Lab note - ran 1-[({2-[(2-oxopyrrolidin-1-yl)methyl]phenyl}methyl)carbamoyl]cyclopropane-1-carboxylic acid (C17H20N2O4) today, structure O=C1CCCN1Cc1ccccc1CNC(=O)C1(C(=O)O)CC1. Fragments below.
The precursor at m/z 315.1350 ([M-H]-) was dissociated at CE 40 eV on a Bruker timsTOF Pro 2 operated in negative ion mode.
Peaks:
strong (>30%): 84.0447 [C4H6NO-] 116.0500 [C8H6N-] 186.0921 [C12H12NO-]
medium (5-30%): 157.0663 [C11H9O-]
weak (<5%): 184.0772 [C12H10NO-] 169.0660 [C12H9O-]
